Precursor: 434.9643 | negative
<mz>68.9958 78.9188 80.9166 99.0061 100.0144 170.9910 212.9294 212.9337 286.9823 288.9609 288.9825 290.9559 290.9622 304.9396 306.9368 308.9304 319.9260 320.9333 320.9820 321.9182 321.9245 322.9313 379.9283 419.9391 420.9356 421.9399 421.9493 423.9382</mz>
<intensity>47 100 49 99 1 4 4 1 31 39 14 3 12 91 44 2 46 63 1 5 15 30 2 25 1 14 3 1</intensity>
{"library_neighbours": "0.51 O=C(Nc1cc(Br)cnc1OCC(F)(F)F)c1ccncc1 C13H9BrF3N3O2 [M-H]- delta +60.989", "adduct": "[M-H]-", "neutral_mass": "435.9704", "formula": "C15H12BrF3N2O3S", "fragments": "320.9333 C12H6BrN2O2S-, 319.9260 C12H5BrN2O2S-, 99.0061 C2H2F3O-, 78.9188 Br-, 68.9958 CF3-", "diagnostic_ions": "78.9188 = bromide", "smiles": "CS(=O)c1ccc(C(=O)Nc2cc(Br)cnc2OCC(F)(F)F)cc1", "instrument": "Bruker timsTOF Pro 2", "collision_energy": "40 eV", "ccs": "189.2"}
